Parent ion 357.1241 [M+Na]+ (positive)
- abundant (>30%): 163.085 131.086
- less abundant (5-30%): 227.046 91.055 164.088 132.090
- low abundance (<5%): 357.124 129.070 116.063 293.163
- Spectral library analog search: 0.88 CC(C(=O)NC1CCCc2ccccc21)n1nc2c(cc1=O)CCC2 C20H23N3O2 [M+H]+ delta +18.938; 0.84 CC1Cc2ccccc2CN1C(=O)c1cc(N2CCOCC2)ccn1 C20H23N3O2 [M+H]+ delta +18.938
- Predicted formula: C17H22N2O3S
- Annotate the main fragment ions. 227.046 C7H12N2NaO3S+; 163.085 C7H12N2NaO+; 131.086 C10H11+; 91.055 C7H7+
- Canonical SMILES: CC(C)(C)c1nc(CS(=O)(=O)C2CCCc3ccccc32)no1
- MS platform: Bruker timsTOF Pro 2
- Collision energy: stepped 20/40/60 eV
- Collision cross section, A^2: 187.9
